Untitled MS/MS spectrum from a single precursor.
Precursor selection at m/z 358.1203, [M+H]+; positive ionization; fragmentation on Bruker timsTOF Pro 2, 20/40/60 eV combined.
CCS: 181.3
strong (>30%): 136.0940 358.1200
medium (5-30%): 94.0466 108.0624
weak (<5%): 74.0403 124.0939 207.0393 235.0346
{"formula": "C16H18F3N3OS", "smiles": "CCCN(CC(=O)Nc1nc(-c2ccc(F)cc2)cs1)CC(F)F"}
